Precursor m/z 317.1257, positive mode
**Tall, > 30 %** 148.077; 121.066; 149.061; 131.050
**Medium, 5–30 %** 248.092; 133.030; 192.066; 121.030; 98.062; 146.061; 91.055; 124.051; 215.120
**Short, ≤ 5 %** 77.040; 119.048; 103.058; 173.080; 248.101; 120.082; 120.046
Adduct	[M+H]+
Neutral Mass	316.1172
Candidate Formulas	C9H22Cl2N6O2 (+0.9 ppm), C15H16N4O4 (+4.0 ppm), C10H22F2N4OS2 (-6.0 ppm), C12H26ClFN2S2 (-8.1 ppm); 52 CHNOPSFCl formulas within 10 ppm
Formula	C15H16N4O4
Diagnostic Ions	91.055 = benzyl/tropylium
Smiles	O=C(O)C1c2ccccc2OCCN1C(=O)CCn1ccnn1
Instrument	Bruker timsTOF Pro 2
Collision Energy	40 eV
Ccs	171.0
